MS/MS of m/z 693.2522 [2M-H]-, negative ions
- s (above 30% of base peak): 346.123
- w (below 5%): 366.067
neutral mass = 347.1304
formula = C17H21N3O3S
fragments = 346.123 C17H20N3O3S-
instrument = Bruker timsTOF Pro 2
collision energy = 20 eV
ccs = 253.7
